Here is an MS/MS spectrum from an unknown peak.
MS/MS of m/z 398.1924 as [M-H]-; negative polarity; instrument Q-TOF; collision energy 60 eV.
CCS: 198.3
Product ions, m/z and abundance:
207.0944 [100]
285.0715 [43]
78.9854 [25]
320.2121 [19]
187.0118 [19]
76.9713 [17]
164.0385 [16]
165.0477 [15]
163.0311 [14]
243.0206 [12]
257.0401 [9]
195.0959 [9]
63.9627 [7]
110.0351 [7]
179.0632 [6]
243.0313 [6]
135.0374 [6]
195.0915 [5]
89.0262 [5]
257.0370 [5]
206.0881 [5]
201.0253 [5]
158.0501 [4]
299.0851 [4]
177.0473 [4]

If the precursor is [M-H]-, then M = 398.1924 + 1.0073 = 399.1997 Da.
Of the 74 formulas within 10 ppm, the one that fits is C19H30FN3O3S (+1.2 ppm, RDBE 6).
Consistent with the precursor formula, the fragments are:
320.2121 C18H27FN3O-, loss of CH2O2S
285.0715 C12H14FN2O3S-, loss of C7H15N
257.0401 C10H10FN2O3S-, loss of C9H19N
207.0944 C11H12FN2O-, loss of C8H17NO2S
187.0118 C7H6FNO2S-, loss of C12H23N2O
78.9854 CH3O2S-, loss of C18H26FN3O
76.9713 CHO2S-, loss of C18H28FN3O
Proposed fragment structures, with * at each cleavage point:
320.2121 *Nc1cc(C(=O)N(CCN2CCCCCC2)C(C)C)ccc1F
285.0715 *CN(C(=O)c1ccc(F)c(NS(C)(=O)=O)c1)C(C)C
207.0944 *CN(C(=O)c1ccc(F)c(N*)c1)C(C)C
187.0118 *c1ccc(F)c(NS(C)(=O)=O)c1
Structure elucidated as CC(C)N(CCN1CCCCCC1)C(=O)c1ccc(F)c(NS(C)(=O)=O)c1; its formula is C19H30FN3O3S.
